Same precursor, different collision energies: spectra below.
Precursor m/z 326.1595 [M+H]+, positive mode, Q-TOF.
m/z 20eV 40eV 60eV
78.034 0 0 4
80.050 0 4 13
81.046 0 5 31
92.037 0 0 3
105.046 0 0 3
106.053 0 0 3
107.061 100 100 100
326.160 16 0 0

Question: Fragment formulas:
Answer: 107.061 C6H7N2+; 81.046 C4H5N2+; 80.050 C5H6N+
Question: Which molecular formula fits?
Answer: C15H18F3N5
Question: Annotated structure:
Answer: C=Cn1cc(CN2CCCC(n3ccc(C(F)(F)F)n3)C2)cn1
